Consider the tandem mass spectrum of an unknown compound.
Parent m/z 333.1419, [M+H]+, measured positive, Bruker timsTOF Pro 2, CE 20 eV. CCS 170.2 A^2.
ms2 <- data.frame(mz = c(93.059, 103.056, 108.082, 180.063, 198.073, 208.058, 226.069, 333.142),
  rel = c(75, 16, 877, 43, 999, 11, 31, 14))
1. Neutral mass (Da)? 332.1336
2. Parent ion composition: C18H19F2N2O2+
3. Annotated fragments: 226.069 C11H10F2NO2+; 198.073 C10H10F2NO+; 180.063 C10H8F2N+
4. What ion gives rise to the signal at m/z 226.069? C11H10F2NO2+
5. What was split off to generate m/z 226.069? C7H9N
6. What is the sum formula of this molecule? C18H18F2N2O2
7. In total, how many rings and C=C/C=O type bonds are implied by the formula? 10
8. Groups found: amide; benzene ring
9. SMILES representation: CN(C(=O)C(Cc1ccccc1)NC(=O)C(F)F)c1ccccc1
10. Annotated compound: (2S)-2-(2,2-difluoroacetamido)-N-methyl-N,3-diphenylpropanamide
